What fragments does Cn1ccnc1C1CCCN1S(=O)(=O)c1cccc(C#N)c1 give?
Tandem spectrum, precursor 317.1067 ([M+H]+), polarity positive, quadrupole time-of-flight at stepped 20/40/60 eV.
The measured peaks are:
mz	Abundance	label
81.046	3	C4H5N2+
83.061	8	C4H7N2+
96.069	4	C5H8N2+
102.034	15	C7H4N+
107.061	24	C6H7N2+
109.077	5	C6H9N2+
119.061	2	C7H7N2+
120.069	4	C7H8N2+
121.077	13	C7H9N2+
122.084	17	C7H10N2+
130.040	3
133.077	4	C8H9N2+
135.092	10	C8H11N2+
165.996	4	C7H4NO2S+
235.054	8	C11H11N2O2S+
317.107	100	C15H17N4O2S+
